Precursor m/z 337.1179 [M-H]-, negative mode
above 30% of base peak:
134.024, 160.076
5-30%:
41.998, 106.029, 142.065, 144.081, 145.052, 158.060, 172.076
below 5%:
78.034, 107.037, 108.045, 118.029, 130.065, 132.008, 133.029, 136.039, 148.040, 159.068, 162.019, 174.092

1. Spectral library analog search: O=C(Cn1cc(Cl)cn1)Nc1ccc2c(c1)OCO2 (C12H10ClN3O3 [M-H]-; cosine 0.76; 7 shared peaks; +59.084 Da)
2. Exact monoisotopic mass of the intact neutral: 338.1267
3. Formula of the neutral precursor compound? C19H18N2O4
4. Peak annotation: 160.076 C10H10NO-, 158.060 C10H8NO-, 134.024 C7H4NO2-
5. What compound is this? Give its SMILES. CC1(C)C(=O)N(CC(=O)Nc2ccc3c(c2)OCO3)c2ccccc21
6. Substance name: N-(2H-1,3-BENZODIOXOL-5-YL)-2-(3,3-DIMETHYL-2-OXO-2,3-DIHYDRO-1H-INDOL-1-YL)ACETAMIDE
7. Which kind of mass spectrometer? Orbitrap ID-X
8. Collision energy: 60% (normalized)
